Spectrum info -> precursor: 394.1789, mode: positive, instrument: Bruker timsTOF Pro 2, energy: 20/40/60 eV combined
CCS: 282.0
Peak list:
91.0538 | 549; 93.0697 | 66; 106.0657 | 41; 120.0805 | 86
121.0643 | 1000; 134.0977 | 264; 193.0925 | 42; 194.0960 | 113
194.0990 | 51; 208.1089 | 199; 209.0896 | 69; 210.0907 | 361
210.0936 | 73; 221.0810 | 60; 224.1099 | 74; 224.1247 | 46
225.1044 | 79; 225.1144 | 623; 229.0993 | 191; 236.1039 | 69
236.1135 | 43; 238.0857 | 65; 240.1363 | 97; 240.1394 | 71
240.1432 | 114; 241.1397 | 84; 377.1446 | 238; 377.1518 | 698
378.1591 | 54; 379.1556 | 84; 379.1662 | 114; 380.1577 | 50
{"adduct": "[M+NH4]+", "formula": "C19H24N2O4S", "smiles": "COc1ccccc1CC(=O)Nc1cc(S(=O)(=O)N(C)C)cc(C)c1C", "name": "N-[5-(dimethylsulfamoyl)-2,3-dimethylphenyl]-2-(2-methoxyphenyl)acetamide"}
